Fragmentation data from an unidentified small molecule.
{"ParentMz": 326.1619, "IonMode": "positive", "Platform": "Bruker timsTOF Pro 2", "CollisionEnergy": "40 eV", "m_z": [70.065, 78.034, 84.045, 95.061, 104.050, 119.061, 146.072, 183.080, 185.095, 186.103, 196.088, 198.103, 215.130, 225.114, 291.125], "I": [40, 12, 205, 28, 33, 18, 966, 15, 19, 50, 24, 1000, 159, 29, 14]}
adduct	[M+H]+
formula	C17H19N5O2
smiles	O=C1CCC(C(=O)N2CCCC2c2nc(-c3ccccc3)n[nH]2)N1
